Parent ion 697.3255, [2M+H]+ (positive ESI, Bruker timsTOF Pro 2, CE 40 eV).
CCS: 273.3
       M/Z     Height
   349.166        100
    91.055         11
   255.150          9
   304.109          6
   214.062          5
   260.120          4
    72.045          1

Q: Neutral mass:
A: 348.1586
Q: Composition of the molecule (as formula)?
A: C20H20N4O2
Q: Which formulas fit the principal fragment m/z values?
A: 349.166 C20H21N4O2+; 304.109 C18H14N3O2+; 91.055 C7H7+
Q: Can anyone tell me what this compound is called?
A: 1-benzyl-N-[4-(dimethylcarbamoyl)phenyl]-1H-pyrazole-4-carboxamide
Q: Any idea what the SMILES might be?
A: CN(C)C(=O)c1ccc(NC(=O)c2cnn(Cc3ccccc3)c2)cc1
